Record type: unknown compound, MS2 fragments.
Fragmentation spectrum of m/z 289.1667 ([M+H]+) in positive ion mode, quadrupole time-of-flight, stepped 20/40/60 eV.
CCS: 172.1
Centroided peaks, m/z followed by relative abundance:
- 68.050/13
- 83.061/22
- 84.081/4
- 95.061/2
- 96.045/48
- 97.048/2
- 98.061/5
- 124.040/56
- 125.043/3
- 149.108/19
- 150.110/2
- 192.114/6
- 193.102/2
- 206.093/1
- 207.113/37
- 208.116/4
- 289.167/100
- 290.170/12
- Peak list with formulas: 207.113 C11H15N2O2+; 124.040 C6H6NO2+; 96.045 C5H6NO+
- Ion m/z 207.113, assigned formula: C11H15N2O2+
- Composition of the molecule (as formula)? C15H20N4O2
- Compound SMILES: Cc1nc(C)c(C(=O)N2CCCCC2c2ccnn2C)o1
